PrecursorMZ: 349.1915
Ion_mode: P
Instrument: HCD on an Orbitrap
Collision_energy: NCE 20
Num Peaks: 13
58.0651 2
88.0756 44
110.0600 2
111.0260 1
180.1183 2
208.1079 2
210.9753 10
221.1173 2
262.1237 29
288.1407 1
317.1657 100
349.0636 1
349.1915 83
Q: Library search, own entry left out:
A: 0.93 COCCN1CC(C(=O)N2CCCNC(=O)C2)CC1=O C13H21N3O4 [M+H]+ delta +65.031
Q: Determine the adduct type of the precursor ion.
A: [M+H]+
Q: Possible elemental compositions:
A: C16H29ClF4O (-0.2 ppm), C19H25FN2O3 (-2.0 ppm), C17H25ClN6 (+3.7 ppm); 21 CHNOPSFCl formulas within 5 ppm
Q: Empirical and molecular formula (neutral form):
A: C19H25FN2O3
Q: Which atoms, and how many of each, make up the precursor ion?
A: C19H26FN2O3+
Q: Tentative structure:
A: c1ccc(F)cc1CC1CCCN1C(=O)C1CC(=O)N(CCOC)C1
